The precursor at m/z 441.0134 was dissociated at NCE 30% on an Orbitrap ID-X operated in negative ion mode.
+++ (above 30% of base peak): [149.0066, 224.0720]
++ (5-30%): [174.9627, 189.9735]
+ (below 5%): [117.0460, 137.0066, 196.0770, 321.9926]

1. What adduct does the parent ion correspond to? [M-H]-
2. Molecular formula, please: C21H15ClN2O3S2
3. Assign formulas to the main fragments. 174.9627 C6H4ClO2S-; 149.0066 C8H5OS-
4. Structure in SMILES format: O=C1C(c2ccccc2)SC(=NS(=O)(=O)c2ccc(Cl)cc2)N1c1ccccc1
5. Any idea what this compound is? 4-chloro-N-[(2Z)-4-oxo-3,5-diphenyl-1,3-thiazolidin-2-ylidene]benzenesulfonamide
